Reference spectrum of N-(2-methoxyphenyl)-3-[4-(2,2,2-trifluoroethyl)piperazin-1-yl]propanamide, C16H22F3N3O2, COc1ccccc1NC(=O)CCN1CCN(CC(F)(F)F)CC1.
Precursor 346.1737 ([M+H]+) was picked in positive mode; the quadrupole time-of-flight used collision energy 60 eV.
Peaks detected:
#mass;I
70.0656;21
83.0110;10
83.0607;4
97.0764;8
98.0843;31
110.0216;68
112.0999;2
138.0530;100
166.0715;11
181.0952;16
CCS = 185.2
